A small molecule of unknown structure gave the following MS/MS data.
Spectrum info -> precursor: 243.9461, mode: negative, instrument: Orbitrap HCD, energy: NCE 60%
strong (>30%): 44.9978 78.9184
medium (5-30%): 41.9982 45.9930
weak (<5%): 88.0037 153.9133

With [M+HCOO]- as the ion type, we get M = 243.9461 - 44.9982 = 198.9479.
Elemental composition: C3H6BrNO4, -0.6 ppm, RDBE 1.
So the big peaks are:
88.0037 C2H2NO3-, loss of C2H5BrO3
78.9184 Br-, loss of C4H7NO6; bromide
45.9930 NO2-, loss of C4H7BrO4
41.9982 CNO-, loss of C3H7BrO5
Identity: bronopol, C3H6BrNO4, structure O=[N+]([O-])C(Br)(CO)CO.
Assigned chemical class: Allyl-type 1,3-dipolar organic compounds / Organic nitro compounds
